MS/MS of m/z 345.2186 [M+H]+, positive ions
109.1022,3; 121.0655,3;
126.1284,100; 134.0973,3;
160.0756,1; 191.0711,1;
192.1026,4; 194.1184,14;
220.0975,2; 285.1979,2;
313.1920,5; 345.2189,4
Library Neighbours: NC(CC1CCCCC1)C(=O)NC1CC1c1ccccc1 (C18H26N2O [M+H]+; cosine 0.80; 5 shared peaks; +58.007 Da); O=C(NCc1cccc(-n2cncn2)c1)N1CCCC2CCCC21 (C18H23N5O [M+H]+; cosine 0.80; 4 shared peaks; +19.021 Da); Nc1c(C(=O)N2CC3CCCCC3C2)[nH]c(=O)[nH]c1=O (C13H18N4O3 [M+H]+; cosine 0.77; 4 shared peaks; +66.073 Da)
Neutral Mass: 344.2100
Candidate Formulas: C11H30FN6O3P (+3.5 ppm), C20H28N2O3 (+3.9 ppm), C25H28O (-7.8 ppm), C13H25FN8O2 (+8.3 ppm); 27 CHNOPSFCl formulas within 10 ppm
Formula: C20H28N2O3
Groups: ester; methoxy; urea; benzene ring
Smiles: COC(=O)C(C)(CNC(=O)NC1CC12CCCCC2)c1ccccc1
Instrument: Bruker timsTOF Pro 2
Collision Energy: 20 eV
